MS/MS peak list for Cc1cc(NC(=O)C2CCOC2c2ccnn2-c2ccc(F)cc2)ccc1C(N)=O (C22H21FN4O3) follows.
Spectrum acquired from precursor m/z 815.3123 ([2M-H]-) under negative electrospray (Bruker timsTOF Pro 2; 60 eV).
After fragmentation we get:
large: 407.1529 [C22H20FN4O3-]. medium: 149.0726 [C8H9N2O-]. small: 229.0414 [C12H6FN2O2-].
